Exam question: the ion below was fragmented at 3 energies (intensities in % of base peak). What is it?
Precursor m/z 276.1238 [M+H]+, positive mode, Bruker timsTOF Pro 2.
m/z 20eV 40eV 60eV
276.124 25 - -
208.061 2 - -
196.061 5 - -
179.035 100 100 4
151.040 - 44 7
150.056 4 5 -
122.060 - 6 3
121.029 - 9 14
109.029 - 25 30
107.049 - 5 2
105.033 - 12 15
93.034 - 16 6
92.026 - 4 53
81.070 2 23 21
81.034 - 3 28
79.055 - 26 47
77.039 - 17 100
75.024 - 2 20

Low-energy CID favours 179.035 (C9H7O4+), whereas high-energy CID favours 77.039 (C6H5+).
FRAGMENTS	179.035 C9H7O4+, 151.040 C8H7O3+, 121.029 C7H5O2+, 105.033 C7H5O+, 93.034 C6H5O+, 92.026 C6H4O+, 81.070 C6H9+, 81.034 C5H5O+
FORMULA	C15H17NO4
SMILES	O=C(O)COc1cccc(C(=O)NCC2CC=CC2)c1
